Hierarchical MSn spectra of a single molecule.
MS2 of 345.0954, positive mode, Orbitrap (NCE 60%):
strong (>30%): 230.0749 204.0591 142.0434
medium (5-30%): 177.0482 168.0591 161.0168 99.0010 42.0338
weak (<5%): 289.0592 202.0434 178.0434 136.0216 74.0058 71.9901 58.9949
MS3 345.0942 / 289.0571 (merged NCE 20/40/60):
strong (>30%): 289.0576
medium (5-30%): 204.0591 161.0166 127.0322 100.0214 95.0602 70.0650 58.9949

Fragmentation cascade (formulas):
C15H17N6S2+, minus C2H4N2 gives C13H13N4S2+
ADDUCT	[M+H]+
FORMULA	C15H16N6S2
SMILES	Cc1nnc(N2CCN(c3ccc(-c4cccs4)nn3)CC2)s1
